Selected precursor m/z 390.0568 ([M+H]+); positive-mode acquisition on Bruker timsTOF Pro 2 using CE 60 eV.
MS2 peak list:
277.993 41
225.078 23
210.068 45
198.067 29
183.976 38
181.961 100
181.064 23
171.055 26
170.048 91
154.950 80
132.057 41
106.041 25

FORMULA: C16H16BrN5O2
SMILES: COCCn1cc(Nc2cc(Oc3ccccc3Br)ncn2)cn1
